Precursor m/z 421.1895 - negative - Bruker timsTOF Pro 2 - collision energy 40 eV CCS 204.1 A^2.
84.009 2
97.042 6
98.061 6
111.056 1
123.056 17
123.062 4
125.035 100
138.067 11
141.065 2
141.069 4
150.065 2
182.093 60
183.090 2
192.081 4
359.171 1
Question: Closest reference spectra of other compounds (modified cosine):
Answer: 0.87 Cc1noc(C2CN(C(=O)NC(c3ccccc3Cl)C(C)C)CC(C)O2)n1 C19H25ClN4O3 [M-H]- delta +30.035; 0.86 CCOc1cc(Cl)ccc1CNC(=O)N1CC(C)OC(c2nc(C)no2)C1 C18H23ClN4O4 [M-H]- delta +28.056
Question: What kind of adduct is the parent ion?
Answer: [M+HCOO]-
Question: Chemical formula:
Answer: C19H25FN4O3
Question: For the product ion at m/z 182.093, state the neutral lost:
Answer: C12H14FNO3
Question: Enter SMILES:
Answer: Cc1noc(C2CN(C(=O)NC(C)Cc3ccc(F)cc3C)CC(C)O2)n1
